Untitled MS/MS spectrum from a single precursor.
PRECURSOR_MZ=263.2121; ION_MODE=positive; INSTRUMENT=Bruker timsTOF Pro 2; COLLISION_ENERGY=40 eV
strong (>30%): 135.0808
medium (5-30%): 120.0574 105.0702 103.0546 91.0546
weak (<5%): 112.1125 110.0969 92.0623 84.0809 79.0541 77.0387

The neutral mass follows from [M+H]+ as 263.2121 - 1.0073 = 262.2048 Da.
10 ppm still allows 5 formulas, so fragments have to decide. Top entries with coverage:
C16H26N2O +1.2 ppm, 98%
C13H27FN2O2 -3.2 ppm, 4%
C9H23FN8 +7.1 ppm, 8%
Chosen: C16H26N2O. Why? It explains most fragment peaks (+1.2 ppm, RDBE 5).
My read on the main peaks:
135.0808 C9H11O+, loss of C7H16N2
120.0574 C8H8O+, loss of C8H19N2
105.0702 C8H9+, loss of C8H18N2O
103.0546 C8H7+, loss of C8H20N2O
91.0546 C7H7+, loss of C9H20N2O; benzyl/tropylium
Output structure COc1cc(CN2CCCCC2C(C)N)ccc1C, formula C16H26N2O.
